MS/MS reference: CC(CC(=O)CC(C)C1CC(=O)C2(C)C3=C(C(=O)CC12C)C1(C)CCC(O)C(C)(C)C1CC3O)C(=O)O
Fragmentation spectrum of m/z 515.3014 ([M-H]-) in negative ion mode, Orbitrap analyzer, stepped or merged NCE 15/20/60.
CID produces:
30-100%: 249.1488 / 303.1958 / 497.2905
5-30%: 79.0547 / 149.0964 / 179.1070 / 189.1277 / 195.1382 / 207.1382 / 285.1853 / 287.1645 / 287.2012
